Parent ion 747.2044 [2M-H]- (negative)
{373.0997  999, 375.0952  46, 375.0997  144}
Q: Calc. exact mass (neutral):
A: 374.1067
Q: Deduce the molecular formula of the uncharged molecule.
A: C16H23ClN2O4S
Q: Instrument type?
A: Bruker timsTOF Pro 2
Q: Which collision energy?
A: 20 eV
Q: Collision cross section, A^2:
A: 250.1
